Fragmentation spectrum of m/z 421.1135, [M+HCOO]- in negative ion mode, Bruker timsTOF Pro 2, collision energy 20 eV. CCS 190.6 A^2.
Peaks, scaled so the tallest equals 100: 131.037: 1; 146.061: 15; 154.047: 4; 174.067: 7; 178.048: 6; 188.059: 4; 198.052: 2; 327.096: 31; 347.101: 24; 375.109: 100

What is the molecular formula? C18H15F3N4O2. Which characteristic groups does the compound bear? amide; methoxy; benzene ring; aryl fluoride. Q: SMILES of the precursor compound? COc1cccc(-n2cc(C(=O)NCC(F)(F)c3cccc(F)c3)nn2)c1. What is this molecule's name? N-[2,2-difluoro-2-(3-fluorophenyl)ethyl]-1-(3-methoxyphenyl)-1H-1,2,3-triazole-4-carboxamide.
